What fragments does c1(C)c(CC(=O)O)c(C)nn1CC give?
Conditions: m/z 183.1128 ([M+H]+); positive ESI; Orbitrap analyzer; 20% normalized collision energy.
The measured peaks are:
[109.0757,3] C6H9N2+
[137.1071,19] C8H13N2+
[155.0813,3] C7H11N2O2+
[183.1127,100] C9H15N2O2+
